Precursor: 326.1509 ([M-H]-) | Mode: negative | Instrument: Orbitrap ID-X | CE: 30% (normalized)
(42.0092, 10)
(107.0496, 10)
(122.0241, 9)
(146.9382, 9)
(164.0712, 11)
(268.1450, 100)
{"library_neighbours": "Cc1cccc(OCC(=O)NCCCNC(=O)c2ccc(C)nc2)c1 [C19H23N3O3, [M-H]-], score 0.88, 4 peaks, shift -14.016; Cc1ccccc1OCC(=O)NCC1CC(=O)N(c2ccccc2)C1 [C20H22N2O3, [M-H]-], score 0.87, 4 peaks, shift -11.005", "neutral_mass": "327.1583", "formula": "C18H21N3O3", "precursor_ion": "C18H20N3O3-", "smiles": "Cc1ccc(OCC(=O)NCCCNC(=O)c2cccnc2)cc1"}
